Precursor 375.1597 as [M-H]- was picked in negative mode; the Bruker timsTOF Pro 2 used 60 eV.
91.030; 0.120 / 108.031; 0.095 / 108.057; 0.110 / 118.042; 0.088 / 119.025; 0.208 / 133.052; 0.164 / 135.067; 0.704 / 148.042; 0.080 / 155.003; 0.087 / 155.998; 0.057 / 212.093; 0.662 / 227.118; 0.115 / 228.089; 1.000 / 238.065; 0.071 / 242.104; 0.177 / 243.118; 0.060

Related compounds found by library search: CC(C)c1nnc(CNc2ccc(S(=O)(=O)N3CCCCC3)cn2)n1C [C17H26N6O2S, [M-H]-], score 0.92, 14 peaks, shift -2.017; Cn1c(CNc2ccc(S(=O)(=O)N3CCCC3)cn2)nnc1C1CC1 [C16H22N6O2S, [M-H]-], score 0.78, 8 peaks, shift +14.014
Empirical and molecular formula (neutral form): C17H24N6O2S
Predicted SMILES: c1(NCc2nnc(C3CC3)n2C)ccc(S(=O)(=O)N2CCCCC2)cn1
